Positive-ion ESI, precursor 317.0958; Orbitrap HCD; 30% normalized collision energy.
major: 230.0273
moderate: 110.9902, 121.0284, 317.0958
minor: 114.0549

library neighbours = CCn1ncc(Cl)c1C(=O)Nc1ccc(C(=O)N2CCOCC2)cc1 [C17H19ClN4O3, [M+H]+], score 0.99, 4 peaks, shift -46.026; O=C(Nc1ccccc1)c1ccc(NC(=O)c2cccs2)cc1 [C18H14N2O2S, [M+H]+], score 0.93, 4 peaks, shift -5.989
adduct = [M+H]+
formula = C16H16N2O3S
fragments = 230.0273 C12H8NO2S+; 110.9902 C5H3OS+
rdbe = 10
name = N-[4-(4-morpholinylcarbonyl)phenyl]-2-thiophenecarboxamide
smiles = O=C(Nc1ccc(C(=O)N2CCOCC2)cc1)c1cccs1
